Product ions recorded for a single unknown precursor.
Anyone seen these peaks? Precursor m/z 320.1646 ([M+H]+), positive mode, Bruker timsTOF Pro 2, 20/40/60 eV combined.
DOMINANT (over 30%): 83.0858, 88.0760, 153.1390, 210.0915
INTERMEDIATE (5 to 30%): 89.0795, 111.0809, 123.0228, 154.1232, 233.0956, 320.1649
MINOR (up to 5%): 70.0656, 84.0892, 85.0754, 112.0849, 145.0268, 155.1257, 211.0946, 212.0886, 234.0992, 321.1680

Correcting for [M+H]+, the parent compound comes out at 320.1646 - 1.0073 = 319.1573 Da.
Of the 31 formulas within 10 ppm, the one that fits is C13H25N3O4S (+2.3 ppm, RDBE 3).
Peak-by-peak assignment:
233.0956 C9H17N2O3S+, loss of morpholine (C4H9NO)
210.0915 C6H16N3O3S+, loss of C7H10O
154.1232 C9H16NO+, loss of C4H10N2O3S
153.1390 C9H17N2+, loss of C4H9NO4S
111.0809 C7H11O+, loss of C6H15N3O3S
88.0760 C4H10NO+, loss of C9H16N2O3S
83.0858 C6H11+, loss of C7H15N3O4S
Which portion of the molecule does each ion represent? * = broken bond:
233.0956 *S(=O)(=O)NCCNC(=O)CC1CCCC1
210.0915 *NCCNS(=O)(=O)N1CCOCC1
154.1232 *CCNC(=O)CC1CCCC1
111.0809 *C(=O)CC1CCCC1
Answer: C13H25N3O4S, C1(CC(=O)NCCNS(=O)(=O)N2CCOCC2)CCCC1
